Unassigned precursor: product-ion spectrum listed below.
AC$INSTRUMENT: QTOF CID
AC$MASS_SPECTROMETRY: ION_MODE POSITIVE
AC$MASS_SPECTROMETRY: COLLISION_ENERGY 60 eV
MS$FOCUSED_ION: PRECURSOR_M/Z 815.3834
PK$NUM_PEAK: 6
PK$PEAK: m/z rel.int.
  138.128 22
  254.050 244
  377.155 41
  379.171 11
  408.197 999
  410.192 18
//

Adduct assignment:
[2M+H]+
What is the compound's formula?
C20H29N3O4S
Compound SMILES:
COc1ccc(C(=O)N2CCC3(CCCN3C)CC2)cc1S(=O)(=O)NC1CC1
